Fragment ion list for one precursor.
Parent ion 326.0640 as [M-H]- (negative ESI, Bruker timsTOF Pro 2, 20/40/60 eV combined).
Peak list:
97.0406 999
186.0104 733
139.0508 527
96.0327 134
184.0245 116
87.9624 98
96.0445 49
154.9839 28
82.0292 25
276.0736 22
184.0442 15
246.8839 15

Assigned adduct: [M-H]-. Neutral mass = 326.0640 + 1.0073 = 327.0713 Da.
76 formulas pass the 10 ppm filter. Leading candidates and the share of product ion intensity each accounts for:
C13H17N3O3S2 +0.4 ppm, 99%
C8H9F4N7O3 +3.0 ppm, 95%
C8H12F3N7O2S -3.8 ppm, 99%
Equal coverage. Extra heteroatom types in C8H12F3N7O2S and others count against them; C13H17N3O3S2 stands (+0.4 ppm, RDBE 7).
Annotated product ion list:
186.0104 C6H6N2O3S-, loss of C7H10NS
184.0245 C8H10NS2-, loss of C5H6N2O3
139.0508 C6H7N2O2-, loss of C7H9NOS2
97.0406 C4H5N2O-, loss of C9H11NO2S2
96.0327 C4H4N2O-, loss of C9H12NO2S2
87.9624 C2O2S-, loss of C11H16N3OS
Substructures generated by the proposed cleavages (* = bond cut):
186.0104 *S(=O)CC(=O)Nc1cc(C)on1
139.0508 *CC(=O)Nc1cc(C)on1
97.0406 *Nc1cc(C)on1
96.0327 *Nc1cc(C)on1
Assigned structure O=C(CS(=O)Cc1csc(CCC)n1)Nc1cc(C)on1; molecular formula C13H17N3O3S2.
